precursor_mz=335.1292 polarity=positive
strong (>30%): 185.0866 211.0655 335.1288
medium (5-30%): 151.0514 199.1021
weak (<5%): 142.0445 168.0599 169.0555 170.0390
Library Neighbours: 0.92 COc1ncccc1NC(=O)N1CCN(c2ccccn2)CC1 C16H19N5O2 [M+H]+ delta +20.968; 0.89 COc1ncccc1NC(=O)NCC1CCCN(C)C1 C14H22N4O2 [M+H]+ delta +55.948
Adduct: [M+H]+
Formula: C14H18N6O2S
Precursor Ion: C14H19N6O2S+
Fragments: 211.0655 C8H11N4OS+; 185.0866 C7H13N4S+; 151.0514 C7H7N2O2+
Rdbe: 9
Smiles: COc1ncccc1NC(=O)N1CCN(c2nc(C)ns2)CC1
Instrument: Bruker timsTOF Pro 2
Collision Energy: 20 eV
Ccs: 169.1
